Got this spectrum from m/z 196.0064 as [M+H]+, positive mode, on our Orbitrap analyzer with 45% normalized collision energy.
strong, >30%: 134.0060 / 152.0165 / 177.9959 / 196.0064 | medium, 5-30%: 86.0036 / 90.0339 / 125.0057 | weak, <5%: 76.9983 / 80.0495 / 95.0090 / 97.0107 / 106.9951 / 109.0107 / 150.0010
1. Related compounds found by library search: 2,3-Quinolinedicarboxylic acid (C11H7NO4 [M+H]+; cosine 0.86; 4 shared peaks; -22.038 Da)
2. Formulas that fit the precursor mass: C8H5NO3S (+0.6 ppm), C6H7F2NS2 (+1.7 ppm), C8H3ClFN3 (-4.3 ppm)
3. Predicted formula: C8H5NO3S
4. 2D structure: O=C(O)c1cc2cc[nH]c(=O)c2s1
